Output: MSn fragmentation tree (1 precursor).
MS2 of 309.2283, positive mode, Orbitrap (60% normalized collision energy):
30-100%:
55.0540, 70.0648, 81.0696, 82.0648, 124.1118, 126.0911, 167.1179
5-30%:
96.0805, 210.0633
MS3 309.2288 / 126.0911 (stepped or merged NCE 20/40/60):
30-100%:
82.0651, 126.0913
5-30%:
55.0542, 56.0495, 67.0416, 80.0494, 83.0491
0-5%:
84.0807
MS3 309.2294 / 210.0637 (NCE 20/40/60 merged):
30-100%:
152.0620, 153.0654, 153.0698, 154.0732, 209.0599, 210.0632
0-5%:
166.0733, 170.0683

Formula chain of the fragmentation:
C16H29N4O2+, minus C9H17N3O gives C7H12NO+
Precursor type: [M+H]+. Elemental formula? C16H28N4O2. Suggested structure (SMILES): NC(=O)CC1CCN(C(=O)NC2CCN(C3CC3)CC2)CC1.
